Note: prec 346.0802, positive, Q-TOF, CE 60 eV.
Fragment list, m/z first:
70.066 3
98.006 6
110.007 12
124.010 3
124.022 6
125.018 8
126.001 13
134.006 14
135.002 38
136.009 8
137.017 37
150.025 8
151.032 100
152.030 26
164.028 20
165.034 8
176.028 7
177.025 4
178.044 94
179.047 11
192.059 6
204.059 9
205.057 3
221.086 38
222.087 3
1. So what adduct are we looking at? [M+H]+
2. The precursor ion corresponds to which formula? C15H16N5OS2+
3. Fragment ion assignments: 221.086 C10H13N4S+, 178.044 C8H8N3S+, 164.028 C7H6N3S+, 151.032 C7H7N2S+, 137.017 C6H5N2S+, 135.002 C6H3N2S+, 126.001 C5H4NOS+, 110.007 C5H4NS+
4. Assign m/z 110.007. C5H4NS+
5. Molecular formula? C15H15N5OS2
6. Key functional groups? aniline nitrogen; urea; piperazine; thiophene; pyrimidine
7. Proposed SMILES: c1sccc1NC(=O)N1CCN(c2ncnc3sccc23)CC1
8. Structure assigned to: 4-{thieno[2,3-d]pyrimidin-4-yl}-N-(thiophen-3-yl)piperazine-1-carboxamide
